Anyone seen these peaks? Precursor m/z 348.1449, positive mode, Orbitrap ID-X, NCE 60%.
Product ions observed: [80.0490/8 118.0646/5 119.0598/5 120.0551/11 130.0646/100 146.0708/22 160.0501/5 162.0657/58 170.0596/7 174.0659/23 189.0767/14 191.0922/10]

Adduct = [M+H]+
Neutral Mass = 347.1382
Precursor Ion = C19H18N5O2+
Fragments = 174.0659 C9H8N3O+, 162.0657 C8H8N3O+, 130.0646 C9H8N+
Diagnostic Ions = 130.0646 = indolylmethyl (quinolinium)
Formula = C19H17N5O2
Rdbe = 14
Groups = amide, benzene ring, indole, pyrazole, pyrimidine
Smiles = O=C(Cc1c[nH]c2ccccc12)N1CCc2nc3cc[nH]n3c(=O)c2C1
